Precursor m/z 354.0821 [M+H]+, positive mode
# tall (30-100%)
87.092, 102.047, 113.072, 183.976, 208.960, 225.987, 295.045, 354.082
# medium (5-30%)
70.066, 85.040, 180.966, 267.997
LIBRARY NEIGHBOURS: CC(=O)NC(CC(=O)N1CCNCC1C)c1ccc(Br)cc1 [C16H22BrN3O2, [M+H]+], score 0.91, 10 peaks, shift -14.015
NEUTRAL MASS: 353.0739
FORMULA: C15H20BrN3O2
FRAGMENTS: 295.045 C13H16BrN2O+, 225.987 C9H9BrNO+, 208.960 C9H6BrO+, 183.976 C7H7BrN+, 180.966 C8H6Br+, 113.072 C5H9N2O+, 87.092 C4H11N2+, 85.040 C3H5N2O+
DIAGNOSTIC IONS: 70.066 = pyrrolinium (proline/pyrrolidine immonium)
RDBE: 7
SMILES: CC(=O)NC(CC(=O)N1CCC(N)C1)c1ccc(Br)cc1
INSTRUMENT: Bruker timsTOF Pro 2
COLLISION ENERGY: stepped 20/40/60 eV
CCS: 178.1
